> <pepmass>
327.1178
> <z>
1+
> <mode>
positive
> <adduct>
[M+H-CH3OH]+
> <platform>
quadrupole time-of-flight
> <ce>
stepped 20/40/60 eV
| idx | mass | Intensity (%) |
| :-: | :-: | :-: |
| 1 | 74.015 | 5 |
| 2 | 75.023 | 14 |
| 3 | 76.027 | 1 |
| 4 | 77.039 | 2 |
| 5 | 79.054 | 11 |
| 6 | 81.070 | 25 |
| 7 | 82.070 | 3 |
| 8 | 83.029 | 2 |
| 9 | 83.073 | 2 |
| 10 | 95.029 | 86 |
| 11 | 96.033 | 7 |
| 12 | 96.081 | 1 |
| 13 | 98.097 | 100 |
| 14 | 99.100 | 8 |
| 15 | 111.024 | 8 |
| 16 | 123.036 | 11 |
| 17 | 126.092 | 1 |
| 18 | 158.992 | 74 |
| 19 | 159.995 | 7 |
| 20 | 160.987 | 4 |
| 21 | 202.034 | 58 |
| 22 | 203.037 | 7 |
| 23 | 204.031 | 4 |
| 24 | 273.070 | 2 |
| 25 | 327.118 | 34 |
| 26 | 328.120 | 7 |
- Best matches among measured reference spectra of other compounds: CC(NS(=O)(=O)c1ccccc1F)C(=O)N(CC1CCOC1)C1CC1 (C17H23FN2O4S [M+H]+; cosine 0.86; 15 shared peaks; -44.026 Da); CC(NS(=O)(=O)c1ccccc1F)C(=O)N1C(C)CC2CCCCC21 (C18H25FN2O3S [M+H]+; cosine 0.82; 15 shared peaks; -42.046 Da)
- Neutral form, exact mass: 358.1363
- Possible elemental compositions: C16H23FN2O4S (+1.3 ppm), C13H28Cl2N4OS (+1.8 ppm), C9H20F2N8O3S (+5.7 ppm), C22H18F4 (+6.4 ppm), C19H25ClF2S (+9.4 ppm); 90 CHNOPSFCl formulas within 10 ppm
- Elemental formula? C16H23FN2O4S
- What's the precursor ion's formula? C15H20FN2O3S+
- Single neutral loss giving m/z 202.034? C7H11NO
- Rings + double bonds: 6
- Structure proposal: COC(C1CC1)C(C)NC(=O)C(C)NS(=O)(=O)c1ccccc1F
